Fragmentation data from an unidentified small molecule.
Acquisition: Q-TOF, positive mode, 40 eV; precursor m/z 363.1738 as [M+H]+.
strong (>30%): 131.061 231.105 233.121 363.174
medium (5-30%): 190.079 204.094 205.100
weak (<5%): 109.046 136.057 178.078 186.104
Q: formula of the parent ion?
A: C20H20FN6+
Q: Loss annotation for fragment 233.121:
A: C8H6N2
Q: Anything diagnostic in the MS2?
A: 109.046 = fluorobenzyl
Q: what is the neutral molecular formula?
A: C20H19FN6
Q: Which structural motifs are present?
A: tertiary amine; benzene ring; pyrazole; aryl fluoride
Q: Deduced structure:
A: Fc1ccccc1Cc1nnc2n1CCN(Cc1ccc3cn[nH]c3c1)C2
